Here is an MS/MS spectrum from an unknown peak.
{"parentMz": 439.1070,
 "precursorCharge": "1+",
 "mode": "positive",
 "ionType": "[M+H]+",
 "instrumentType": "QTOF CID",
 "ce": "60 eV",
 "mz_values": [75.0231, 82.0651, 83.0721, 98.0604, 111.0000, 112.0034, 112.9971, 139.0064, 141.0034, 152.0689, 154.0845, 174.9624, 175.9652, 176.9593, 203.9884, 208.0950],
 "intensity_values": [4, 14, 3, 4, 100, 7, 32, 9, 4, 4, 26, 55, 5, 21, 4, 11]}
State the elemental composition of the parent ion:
C18H23ClF3N2O3S+
Fragment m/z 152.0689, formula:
C6H9F3N+
Neutral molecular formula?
C18H22ClF3N2O3S
Compute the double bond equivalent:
7
Translate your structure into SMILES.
O=C(C1CCN(S(=O)(=O)c2ccc(Cl)cc2)CC1)N1CCCC(C(F)(F)F)C1
What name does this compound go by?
1-[1-(4-chlorobenzenesulfonyl)piperidine-4-carbonyl]-3-(trifluoromethyl)piperidine
